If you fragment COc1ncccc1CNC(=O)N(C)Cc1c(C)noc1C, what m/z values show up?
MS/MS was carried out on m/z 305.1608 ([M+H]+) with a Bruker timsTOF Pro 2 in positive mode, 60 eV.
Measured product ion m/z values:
mz_array: [122.0601, 110.0612, 94.0654, 92.0500, 78.0345, 68.0500, 65.0391]
intensity_array: [8, 3, 17, 100, 4, 8, 6]
ann: ["C7H8NO+", "C6H8NO+", "C6H8N+", "C6H6N+", "C5H4N+", "C4H6N+", null]
Collision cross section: 162.2
